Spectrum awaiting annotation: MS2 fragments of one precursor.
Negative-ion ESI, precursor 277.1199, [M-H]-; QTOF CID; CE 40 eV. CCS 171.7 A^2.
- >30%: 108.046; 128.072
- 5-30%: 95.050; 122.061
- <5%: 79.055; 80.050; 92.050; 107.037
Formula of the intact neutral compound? C14H18N2O4
Report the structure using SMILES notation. Cc1ccn(CC(=O)NC(CC2CC2)C(=O)O)c(=O)c1
Putative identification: 3-cyclopropyl-2-[2-(4-methyl-2-oxo-1,2-dihydropyridin-1-yl)acetamido]propanoic acid
